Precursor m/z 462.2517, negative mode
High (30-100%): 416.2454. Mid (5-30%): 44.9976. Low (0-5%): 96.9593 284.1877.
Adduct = [M+HCOO]-
Candidate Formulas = C19H36ClF4N3 (+0.3 ppm), C18H37F2NO7 (-0.7 ppm), C25H31N5O (+1.5 ppm), C17H35F4N5S (-3.4 ppm), C16H37ClFN5O4 (+4.0 ppm); 26 CHNOPSFCl formulas within 5 ppm
Formula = C25H31N5O
Precursor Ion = C26H32N5O3-
Neutral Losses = CH2O2 (formic acid from the adduct) to 416.2454
Smiles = O=C(CCc1ccccc1)N1CCCC2(C1)Nc1cccnc1N=C2NC1CCCC1
Instrument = Orbitrap ID-X
Collision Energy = NCE 15%
